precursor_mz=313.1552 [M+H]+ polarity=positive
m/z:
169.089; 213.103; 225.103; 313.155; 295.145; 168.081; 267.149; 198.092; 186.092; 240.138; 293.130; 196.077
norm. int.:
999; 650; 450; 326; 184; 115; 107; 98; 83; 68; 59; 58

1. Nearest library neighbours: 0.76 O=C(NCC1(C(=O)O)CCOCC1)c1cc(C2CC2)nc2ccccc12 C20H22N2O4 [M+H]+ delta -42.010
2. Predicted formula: C18H20N2O3
3. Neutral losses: H2O (water) to 295.145
4. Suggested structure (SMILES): C(=O)(NCC1(O)CCOC1)c1cc(C2CC2)nc2ccccc12
5. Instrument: Bruker timsTOF Pro 2
6. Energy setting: 40 eV
7. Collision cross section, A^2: 179.2
